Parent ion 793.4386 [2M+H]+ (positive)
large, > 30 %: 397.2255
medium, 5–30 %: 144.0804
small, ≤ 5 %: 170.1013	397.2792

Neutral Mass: 396.2161
Formula: C22H28N4O3
Rdbe: 11
Smiles: Cc1cn(CC(=O)N(CCNC(=O)C2CCC(=O)N2C)C2CC2)c2ccccc12
Name: N-cyclopropyl-2-(3-methyl-1H-indol-1-yl)-N-(2-{[(2S)-1-methyl-5-oxopyrrolidin-2-yl]formamido}ethyl)acetamide
Instrument: Bruker timsTOF Pro 2
Collision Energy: stepped 20/40/60 eV
Ccs: 281.1
